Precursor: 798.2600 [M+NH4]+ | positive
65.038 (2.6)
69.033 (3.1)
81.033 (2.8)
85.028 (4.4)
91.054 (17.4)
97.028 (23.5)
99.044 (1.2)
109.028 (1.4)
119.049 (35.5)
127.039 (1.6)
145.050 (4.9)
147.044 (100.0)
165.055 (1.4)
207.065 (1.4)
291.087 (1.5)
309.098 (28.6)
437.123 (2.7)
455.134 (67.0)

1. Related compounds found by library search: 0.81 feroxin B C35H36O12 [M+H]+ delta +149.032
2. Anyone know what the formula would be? C39H40O17
3. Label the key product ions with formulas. 455.134 C24H23O9+; 309.098 C15H17O7+; 147.044 C9H7O2+; 119.049 C8H7O+; 97.028 C5H5O2+
4. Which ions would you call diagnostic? 147.044 = coumaroyl acylium, 91.054 = benzyl/tropylium
5. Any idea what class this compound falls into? Phenylpropanoids and polyketides > Cinnamic acids and derivatives > Hydroxycinnamic acids and derivatives
6. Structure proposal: O=C(C=Cc1ccc(O)cc1)OCC1OC(OC2(CO)OC(CO)C(OC(=O)C=Cc3ccc(O)cc3)C2O)C(OC(=O)C=Cc2ccc(O)cc2)C(O)C1O
7. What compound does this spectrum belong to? Myricadenin A
8. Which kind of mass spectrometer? Orbitrap ID-X
9. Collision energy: stepped or merged NCE 15/20/60
